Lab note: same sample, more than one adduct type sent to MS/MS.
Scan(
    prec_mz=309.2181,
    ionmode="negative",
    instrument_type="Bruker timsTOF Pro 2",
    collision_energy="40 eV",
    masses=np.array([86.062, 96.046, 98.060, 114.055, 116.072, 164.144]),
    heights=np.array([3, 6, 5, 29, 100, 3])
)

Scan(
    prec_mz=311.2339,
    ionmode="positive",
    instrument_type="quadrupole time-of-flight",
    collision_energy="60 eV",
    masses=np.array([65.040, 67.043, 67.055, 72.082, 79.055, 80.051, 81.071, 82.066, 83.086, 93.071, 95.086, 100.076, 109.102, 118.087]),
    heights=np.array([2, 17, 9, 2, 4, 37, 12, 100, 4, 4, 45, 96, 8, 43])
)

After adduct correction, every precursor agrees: 310.2254 from 309.2181 as [M-H]-, 310.2266 from 311.2339 as [M+H]+.
FORMULA	C17H30N2O3
FRAGMENTS	from the [M+H]+ precursor, 118.087 C5H12NO2+; 100.076 C5H10NO+; 95.086 C7H11+; 82.066 C5H8N+; 80.051 C5H6N+
SMILES	O=C(NC1CCC2(CCCCC2)CC1)N1CC(O)CC1CO
NAME	(2S,4S)-4-hydroxy-2-(hydroxymethyl)-N-{spiro[5.5]undecan-3-yl}pyrrolidine-1-carboxamide
